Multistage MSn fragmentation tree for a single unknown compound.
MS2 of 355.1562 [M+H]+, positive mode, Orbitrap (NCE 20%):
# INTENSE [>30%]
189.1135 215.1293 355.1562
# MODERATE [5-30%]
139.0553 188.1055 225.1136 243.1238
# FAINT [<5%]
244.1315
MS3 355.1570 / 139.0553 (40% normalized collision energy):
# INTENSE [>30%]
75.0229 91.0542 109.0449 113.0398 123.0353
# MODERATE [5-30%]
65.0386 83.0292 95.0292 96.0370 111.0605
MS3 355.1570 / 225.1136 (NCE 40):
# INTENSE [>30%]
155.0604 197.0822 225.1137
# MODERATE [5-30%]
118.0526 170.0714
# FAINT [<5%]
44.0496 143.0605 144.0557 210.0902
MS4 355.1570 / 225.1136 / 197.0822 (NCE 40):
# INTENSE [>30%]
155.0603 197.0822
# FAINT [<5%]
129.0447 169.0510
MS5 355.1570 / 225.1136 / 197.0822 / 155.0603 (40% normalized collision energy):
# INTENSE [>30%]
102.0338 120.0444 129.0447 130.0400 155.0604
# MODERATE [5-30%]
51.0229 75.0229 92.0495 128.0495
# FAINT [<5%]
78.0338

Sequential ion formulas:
C19H20FN4O2+, minus C11H12N4O gives C8H8FO+
C19H20FN4O2+, minus C6H7FO2 gives C13H13N4+, minus C2H4 gives C11H9N4+, minus CH2N2 gives C10H7N2+
formula	C19H19FN4O2
smiles	CCc1nc(-c2ccccc2NC(=O)C(C)Oc2ccccc2F)n[nH]1
